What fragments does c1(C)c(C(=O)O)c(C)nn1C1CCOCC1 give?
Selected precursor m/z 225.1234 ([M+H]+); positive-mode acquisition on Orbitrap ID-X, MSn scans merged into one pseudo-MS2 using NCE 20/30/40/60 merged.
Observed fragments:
| mass/charge | I | annotation |
| ---: | ---: | ---: |
| 153.0658 | 100 | C7H9N2O2+ |
| 141.0659 | 80 | C6H9N2O2+ |
| 225.1235 | 66 | C11H17N2O3+ |
| 80.0494 | 60 | C5H6N+ |
| 97.0760 | 40 | C5H9N2+ |
| 123.0552 | 34 | C6H7N2O+ |
| 67.0541 | 18 | C5H7+ |
| 56.0494 | 17 |  |
| 57.0698 | 10 | C4H9+ |
| 55.0541 | 10 | C4H7+ |
| 43.0178 | 8 | C2H3O+ |
| 42.0338 | 8 |  |
| 85.0647 | 7 | C5H9O+ |
| 135.0553 | 6 | C7H7N2O+ |
| 137.0117 | 4 |  |
| 41.0385 | 3 | C3H5+ |
| 53.0385 | 3 | C4H5+ |
| 82.0287 | 3 |  |
| 67.0178 | 3 |  |
